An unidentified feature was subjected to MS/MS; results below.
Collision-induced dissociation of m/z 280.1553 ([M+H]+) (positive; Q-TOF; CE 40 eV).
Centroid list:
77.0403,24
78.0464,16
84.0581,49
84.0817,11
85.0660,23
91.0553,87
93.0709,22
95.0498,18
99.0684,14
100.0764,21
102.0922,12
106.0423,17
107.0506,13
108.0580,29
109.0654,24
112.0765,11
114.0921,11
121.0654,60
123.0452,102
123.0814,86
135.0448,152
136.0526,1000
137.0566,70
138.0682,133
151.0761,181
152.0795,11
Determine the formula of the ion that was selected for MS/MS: C15H22NO4+. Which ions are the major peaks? 151.0761 C9H11O2+; 136.0526 C8H8O2+; 135.0448 C8H7O2+. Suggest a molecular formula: C15H21NO4. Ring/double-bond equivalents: 6. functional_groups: amide; methoxy; benzene ring. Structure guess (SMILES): COc1cc(C)ccc1OCC(=O)NCC1CCCO1.
